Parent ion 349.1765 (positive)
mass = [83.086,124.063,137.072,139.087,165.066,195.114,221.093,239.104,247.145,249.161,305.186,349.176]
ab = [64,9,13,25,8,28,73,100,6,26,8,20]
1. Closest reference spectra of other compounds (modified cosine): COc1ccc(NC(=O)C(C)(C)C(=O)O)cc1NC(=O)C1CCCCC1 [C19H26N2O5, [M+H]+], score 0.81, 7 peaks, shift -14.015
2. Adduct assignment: [M+H]+
3. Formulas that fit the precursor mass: C18H24N2O5 (+2.0 ppm), C21H23F3O (-2.5 ppm), C16H29FN2OS2 (-3.8 ppm), C15H28ClF3O3 (+3.8 ppm), C19H25FN2OS (+5.9 ppm); 54 CHNOPSFCl formulas within 10 ppm
4. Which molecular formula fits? C18H24N2O5
5. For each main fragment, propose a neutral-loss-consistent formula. 305.186 C17H25N2O3+; 249.161 C14H21N2O2+; 239.104 C11H15N2O4+; 221.093 C11H13N2O3+; 195.114 C10H15N2O2+; 139.087 C7H11N2O+; 137.072 C7H9N2O+; 83.086 C6H11+
6. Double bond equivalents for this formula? 8
7. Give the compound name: 2-[(3-cyclohexaneamido-4-methoxyphenyl)carbamoyl]-2-methylacetic acid
8. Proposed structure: N(C(=O)C1CCCCC1)c1cc(NC(=O)C(C)C(=O)O)ccc1OC
9. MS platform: Bruker timsTOF Pro 2
10. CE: 20/40/60 eV combined
11. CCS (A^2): 188.4
